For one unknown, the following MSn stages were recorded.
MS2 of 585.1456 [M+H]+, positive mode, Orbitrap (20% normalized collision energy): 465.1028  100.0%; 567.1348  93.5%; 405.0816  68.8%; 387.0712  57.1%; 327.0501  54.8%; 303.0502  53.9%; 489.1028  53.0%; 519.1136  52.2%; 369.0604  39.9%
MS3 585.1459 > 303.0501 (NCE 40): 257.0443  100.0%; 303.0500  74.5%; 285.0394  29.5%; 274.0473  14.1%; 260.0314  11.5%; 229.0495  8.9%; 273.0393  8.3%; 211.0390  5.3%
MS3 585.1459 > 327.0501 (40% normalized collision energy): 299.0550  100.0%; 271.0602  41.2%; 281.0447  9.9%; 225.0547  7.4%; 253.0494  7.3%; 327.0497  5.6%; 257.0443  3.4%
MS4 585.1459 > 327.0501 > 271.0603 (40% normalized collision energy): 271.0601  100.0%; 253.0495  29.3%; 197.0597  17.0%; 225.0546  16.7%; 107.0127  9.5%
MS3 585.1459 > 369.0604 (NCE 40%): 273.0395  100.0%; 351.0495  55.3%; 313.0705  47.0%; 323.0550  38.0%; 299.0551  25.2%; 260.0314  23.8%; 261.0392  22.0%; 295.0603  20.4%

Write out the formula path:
C25H29O16+ -(C10H18O9)-> C15H11O7+
C25H29O16+ -(C8H18O9)-> C17H11O7+ -(C2O2)-> C15H11O5+
C25H29O16+ -(C6H16O8)-> C19H13O8+
What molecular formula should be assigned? C25H28O16. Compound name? Neomangiferin. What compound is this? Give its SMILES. o1c2cc(O)c(OC3OC(CO)C(O)C(O)C3O)cc2c(=O)c2c(O)c(C3OC(CO)C(O)C(O)C3O)c(O)cc12.
